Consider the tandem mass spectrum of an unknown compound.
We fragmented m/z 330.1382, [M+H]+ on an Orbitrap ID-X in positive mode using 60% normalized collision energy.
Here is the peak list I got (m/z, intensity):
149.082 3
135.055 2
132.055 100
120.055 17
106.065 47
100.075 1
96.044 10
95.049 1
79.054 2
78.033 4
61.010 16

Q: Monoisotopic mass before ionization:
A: 329.1310
Q: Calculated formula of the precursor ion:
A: C16H20N5OS+
Q: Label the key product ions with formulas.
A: 149.082 C7H9N4+, 132.055 C7H6N3+, 120.055 C6H6N3+, 106.065 C7H8N+, 78.033 C5H4N+, 61.010 C2H5S+
Q: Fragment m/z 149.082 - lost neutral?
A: C9H11NOS
Q: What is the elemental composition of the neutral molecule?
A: C16H19N5OS
Q: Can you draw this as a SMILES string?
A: n1(C(CCSC)C(=O)NCc2nnc3ccccn23)cccc1
